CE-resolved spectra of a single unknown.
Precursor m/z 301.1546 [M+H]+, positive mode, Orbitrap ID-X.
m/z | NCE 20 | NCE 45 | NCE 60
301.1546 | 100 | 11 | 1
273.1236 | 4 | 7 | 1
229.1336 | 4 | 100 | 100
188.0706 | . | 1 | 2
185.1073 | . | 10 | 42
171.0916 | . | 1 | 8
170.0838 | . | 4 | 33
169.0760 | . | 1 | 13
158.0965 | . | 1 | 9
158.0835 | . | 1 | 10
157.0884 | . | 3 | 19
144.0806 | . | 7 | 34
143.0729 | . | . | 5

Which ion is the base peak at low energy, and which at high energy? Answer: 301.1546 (C17H21N2O3+) and 229.1336 (C14H17N2O+), respectively.
Determine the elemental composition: C17H20N2O3. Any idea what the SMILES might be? CCOC(=O)c1cnc2ccc(C)cc2c1N1CCOCC1.
